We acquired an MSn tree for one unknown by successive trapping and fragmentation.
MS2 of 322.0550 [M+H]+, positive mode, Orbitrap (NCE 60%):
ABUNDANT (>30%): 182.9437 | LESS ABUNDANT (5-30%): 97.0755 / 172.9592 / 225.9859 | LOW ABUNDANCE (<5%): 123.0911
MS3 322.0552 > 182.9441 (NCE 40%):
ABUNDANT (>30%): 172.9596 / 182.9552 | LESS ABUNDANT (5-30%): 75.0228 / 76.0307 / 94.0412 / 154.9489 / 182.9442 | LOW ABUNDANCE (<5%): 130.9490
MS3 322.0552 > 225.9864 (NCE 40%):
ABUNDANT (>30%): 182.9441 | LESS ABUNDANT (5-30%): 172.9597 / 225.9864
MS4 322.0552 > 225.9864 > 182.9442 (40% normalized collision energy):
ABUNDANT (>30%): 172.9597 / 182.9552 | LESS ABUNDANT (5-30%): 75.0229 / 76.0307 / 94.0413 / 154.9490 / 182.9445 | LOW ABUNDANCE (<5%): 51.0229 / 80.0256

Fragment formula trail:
C14H17BrN3O+ -(C7H13N3)-> C7H4BrO+
C14H17BrN3O+ -(C5H8N2)-> C9H9BrNO+ -(C2H5N)-> C7H4BrO+
- Molecular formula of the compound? C14H16BrN3O
- What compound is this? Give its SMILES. Cc1cc(C)n(CCNC(=O)c2cccc(Br)c2)n1
